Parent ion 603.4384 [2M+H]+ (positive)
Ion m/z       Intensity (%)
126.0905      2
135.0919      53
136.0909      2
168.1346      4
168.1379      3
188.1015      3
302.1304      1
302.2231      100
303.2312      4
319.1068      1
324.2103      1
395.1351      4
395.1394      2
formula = C18H27N3O
fragments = 302.2231 C18H28N3O+, 168.1379 C10H18NO+, 135.0919 C8H11N2+
groups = amide; pyrazole
smiles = CC(C)=CC1C(C(=O)NC2CCCc3c2cnn3C)C1(C)C
instrument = Bruker timsTOF Pro 2
collision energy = 40 eV
ccs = 257.9
